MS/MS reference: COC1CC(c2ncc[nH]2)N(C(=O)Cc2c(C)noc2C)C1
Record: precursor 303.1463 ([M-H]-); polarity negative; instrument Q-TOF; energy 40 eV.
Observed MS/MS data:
big peaks	107.063	134.073	166.099
mid-size peaks	92.026	117.046	132.057
small peaks	67.020	105.047
